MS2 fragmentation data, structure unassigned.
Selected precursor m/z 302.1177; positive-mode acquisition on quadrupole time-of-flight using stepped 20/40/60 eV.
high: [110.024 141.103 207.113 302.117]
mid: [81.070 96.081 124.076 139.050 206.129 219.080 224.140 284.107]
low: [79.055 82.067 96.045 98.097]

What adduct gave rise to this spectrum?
[M+H]+
Determine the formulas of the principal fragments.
219.080 C8H15N2O3S+; 207.113 C11H15N2O2+; 206.129 C11H16N3O+; 141.103 C7H13N2O+; 110.024 C5H4NO2+
Anyone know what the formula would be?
C12H19N3O4S
Functional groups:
amide, sulfonamide, piperidine
Please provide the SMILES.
n1oc(C)cc1C(=O)N1CCCCC1CNS(C)(=O)=O
